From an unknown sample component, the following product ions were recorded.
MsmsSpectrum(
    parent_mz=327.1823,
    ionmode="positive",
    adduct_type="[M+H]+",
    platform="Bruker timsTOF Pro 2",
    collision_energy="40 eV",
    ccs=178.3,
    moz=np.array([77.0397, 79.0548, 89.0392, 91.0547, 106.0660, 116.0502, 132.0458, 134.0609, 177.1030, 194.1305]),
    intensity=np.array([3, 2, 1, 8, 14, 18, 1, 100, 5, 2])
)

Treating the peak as [M+H]+ leaves a neutral of 327.1823 - 1.0073 = 326.1750 Da.
33 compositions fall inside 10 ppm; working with C18H22N4O2 (+2.3 ppm; RDBE 10).
Peak-by-peak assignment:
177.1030 C10H13N2O+, loss of C8H10N2O
134.0609 C8H8NO+, loss of C10H15N3O
116.0502 C8H6N+, loss of C10H17N3O2
106.0660 C7H8N+, loss of C11H15N3O2
91.0547 C7H7+, loss of C11H16N4O2
Pretty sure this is 2-(methylamino)-N-{[6-(morpholin-4-yl)pyridin-2-yl]methyl}benzamide, C18H22N4O2, SMILES CNc1ccccc1C(=O)NCc1cccc(N2CCOCC2)n1.
